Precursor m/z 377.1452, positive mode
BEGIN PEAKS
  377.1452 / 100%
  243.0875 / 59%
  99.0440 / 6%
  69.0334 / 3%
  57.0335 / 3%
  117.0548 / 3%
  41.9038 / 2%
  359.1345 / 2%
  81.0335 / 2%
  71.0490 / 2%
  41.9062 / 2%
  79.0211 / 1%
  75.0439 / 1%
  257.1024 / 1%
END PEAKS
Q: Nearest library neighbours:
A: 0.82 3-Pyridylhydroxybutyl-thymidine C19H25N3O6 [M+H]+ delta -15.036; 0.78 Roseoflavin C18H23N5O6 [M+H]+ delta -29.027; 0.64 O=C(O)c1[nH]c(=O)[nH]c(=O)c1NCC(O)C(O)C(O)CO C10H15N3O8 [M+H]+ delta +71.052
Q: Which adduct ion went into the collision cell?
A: [M+H]+
Q: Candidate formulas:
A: C13H25FO11 (-0.4 ppm), C20H25ClN2OS (+0.8 ppm), C17H20N4O6 (-1.0 ppm), C17H26ClFN2O2S (-2.2 ppm), C18H24N4OS2 (-3.3 ppm); 54 CHNOPSFCl formulas within 5 ppm
Q: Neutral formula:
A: C17H20N4O6
Q: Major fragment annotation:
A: 243.0875 C12H11N4O2+, 99.0440 C5H7O2+, 69.0334 C4H5O+
Q: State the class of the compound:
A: Organoheterocyclic compounds > Pteridines and derivatives > Alloxazines and isoalloxazines
Q: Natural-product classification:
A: Alkaloids > Pseudoalkaloids
Q: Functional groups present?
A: alcohol, benzene ring, pyrimidine
Q: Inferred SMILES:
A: Cc1cc2nc3c(=O)[nH]c(=O)nc-3n(CC(O)C(O)C(O)CO)c2cc1C
Q: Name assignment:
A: riboflavin
Q: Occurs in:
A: Eremothecium gossypii, Homo sapiens, among others
Q: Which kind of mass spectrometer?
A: Orbitrap ID-X
Q: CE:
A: NCE 20
